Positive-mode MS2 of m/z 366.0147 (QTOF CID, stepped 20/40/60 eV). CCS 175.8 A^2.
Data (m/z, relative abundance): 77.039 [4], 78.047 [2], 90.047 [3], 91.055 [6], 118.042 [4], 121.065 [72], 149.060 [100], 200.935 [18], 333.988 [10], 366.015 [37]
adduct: [M+H]+
neutral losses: CH4O (methanol) to 333.988
formula: C16H13BrFNO3
smiles: COC(=O)c1ccc(CNC(=O)c2ccc(F)cc2Br)cc1
